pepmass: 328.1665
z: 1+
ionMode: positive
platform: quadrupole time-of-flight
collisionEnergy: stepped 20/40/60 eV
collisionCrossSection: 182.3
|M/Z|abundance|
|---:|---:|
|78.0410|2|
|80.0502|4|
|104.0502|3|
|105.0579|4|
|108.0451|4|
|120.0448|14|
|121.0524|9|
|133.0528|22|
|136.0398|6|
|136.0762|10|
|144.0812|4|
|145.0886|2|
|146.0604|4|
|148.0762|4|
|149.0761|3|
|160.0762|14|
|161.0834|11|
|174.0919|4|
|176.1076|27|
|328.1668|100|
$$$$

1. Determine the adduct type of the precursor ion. [M+H]+
2. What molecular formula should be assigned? C18H21N3O3
3. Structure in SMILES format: COc1ccccc1N1CCC(NC(=O)c2ccn(C)c(=O)c2)C1
